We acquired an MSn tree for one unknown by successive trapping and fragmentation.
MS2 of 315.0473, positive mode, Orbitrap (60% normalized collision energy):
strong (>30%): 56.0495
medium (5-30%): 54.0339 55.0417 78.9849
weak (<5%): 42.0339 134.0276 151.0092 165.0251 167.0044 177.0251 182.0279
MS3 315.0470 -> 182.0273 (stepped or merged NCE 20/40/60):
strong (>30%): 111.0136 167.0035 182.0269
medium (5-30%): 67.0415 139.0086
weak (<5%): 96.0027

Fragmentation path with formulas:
C12H15N2O4S2+ -(C4H7NO2S)-> C8H8NO2S+
Precursor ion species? [M+H]+. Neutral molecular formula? C12H14N2O4S2. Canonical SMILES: COc1cccc2sc(OC3CN(S(C)(=O)=O)C3)nc12.
